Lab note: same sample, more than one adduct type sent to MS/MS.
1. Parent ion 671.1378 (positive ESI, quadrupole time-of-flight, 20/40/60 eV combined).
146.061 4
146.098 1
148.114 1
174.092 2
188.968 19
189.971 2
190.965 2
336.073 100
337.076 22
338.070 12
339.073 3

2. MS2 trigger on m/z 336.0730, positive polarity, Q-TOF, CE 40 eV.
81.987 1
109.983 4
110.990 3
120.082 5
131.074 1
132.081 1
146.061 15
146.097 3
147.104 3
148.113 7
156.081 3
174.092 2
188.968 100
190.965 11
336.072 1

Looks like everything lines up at 335.0653 from 671.1378 as [2M+H]+, 335.0657 from 336.0730 as [M+H]+ neutral.
{"formula": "C16H17NO3S2", "fragments": "from the [2M+H]+ precursor, 336.073 C16H18NO3S2+; 188.968 C6H5O3S2+; 146.061 C9H8NO+", "smiles": "C1CCN(C(=O)c2csc(S(C)(=O)=O)c2)c2cc(C)ccc21"}
